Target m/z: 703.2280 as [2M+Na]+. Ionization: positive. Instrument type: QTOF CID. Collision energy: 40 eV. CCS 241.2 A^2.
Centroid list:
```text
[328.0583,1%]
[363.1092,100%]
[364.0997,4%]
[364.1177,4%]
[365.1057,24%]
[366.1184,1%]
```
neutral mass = 340.1190
formula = C16H21ClN2O4
